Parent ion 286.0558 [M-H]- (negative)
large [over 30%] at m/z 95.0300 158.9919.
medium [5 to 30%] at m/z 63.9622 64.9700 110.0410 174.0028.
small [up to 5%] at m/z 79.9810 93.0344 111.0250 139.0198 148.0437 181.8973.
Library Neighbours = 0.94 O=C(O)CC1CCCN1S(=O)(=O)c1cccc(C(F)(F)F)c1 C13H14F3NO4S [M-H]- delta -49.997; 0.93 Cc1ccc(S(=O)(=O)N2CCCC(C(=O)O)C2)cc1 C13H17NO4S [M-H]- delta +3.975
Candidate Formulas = C12H14FNO4S (+1.1 ppm), C11H12F2N3O2P (-1.5 ppm), C8H13N7OS2 (+2.7 ppm), C14H16Cl2FN (-4.6 ppm); 18 CHNOPSFCl formulas within 5 ppm
Formula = C12H14FNO4S
Fragments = 174.0028 C6H5FNO2S-; 158.9919 C6H4FO2S-; 95.0300 C6H4F-; 79.9810 H2NO2S-; 64.9700 HO2S-; 63.9622 O2S-
Smiles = O=C(O)C1CCN(S(=O)(=O)c2ccc(F)cc2)CC1
Instrument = Orbitrap ID-X
Collision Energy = NCE 60%
